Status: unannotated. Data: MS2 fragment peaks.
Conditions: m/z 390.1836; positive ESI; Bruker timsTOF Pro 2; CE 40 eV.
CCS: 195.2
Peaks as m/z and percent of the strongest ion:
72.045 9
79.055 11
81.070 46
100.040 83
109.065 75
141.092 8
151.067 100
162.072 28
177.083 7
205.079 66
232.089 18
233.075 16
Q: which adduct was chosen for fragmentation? [M+H]+
Top-ranked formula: C20H24FN3O4
SMILES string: COC(=O)CC1(NC(=O)CCc2nc(-c3ccc(F)c(C)c3)no2)CCCC1
